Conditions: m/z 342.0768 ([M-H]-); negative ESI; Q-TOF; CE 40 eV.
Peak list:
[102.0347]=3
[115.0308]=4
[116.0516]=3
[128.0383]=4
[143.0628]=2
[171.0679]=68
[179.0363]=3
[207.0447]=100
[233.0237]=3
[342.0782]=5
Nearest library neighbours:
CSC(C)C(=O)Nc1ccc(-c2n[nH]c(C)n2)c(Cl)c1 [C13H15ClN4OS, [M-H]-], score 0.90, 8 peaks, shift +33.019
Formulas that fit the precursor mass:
C16H14ClN5O2 (+1.4 ppm), C14H19ClN3O3P (-3.4 ppm), C13H17F4NO3S (-7.1 ppm), C11H11F6N5O (-7.9 ppm); 87 CHNOPSFCl formulas within 10 ppm
Identify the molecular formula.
C16H14ClN5O2
What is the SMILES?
Cc1ccc(C(=O)Nc2ccc(-c3n[nH]c(C)n3)c(Cl)c2)c(=O)[nH]1
Which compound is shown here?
N-[3-chloro-4-(5-methyl-1H-1,2,4-triazol-3-yl)phenyl]-6-methyl-2-oxo-1,2-dihydropyridine-3-carboxamide
